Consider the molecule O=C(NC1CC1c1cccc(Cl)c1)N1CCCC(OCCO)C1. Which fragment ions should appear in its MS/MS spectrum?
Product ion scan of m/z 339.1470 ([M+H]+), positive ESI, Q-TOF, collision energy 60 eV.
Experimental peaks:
67.054;64 = C5H7+
82.029;42 = C4H4NO+
82.065;95 = C5H8N+
84.081;1000 = C5H10N+
110.060;24 = C6H8NO+
115.055;108 = C9H7+
116.061;106 = C9H8+
125.015;45 = C7H6Cl+
128.071;172 = C6H10NO2+
Ion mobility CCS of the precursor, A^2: 179.7
